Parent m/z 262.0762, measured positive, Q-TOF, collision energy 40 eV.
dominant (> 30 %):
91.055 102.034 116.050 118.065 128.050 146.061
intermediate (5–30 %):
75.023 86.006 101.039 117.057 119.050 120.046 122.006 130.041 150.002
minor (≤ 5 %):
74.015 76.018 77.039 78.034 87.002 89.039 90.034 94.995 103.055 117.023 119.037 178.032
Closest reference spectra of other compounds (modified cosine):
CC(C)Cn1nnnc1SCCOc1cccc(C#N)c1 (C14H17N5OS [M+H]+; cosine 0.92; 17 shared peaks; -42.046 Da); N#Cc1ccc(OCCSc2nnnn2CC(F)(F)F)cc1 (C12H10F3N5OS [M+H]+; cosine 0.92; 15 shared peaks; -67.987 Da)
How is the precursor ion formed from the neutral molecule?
[M+H]+
Formula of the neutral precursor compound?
C11H11N5OS
Marker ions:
77.039 = phenyl
SMILES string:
Cn1nnnc1SCCOc1ccc(C#N)cc1
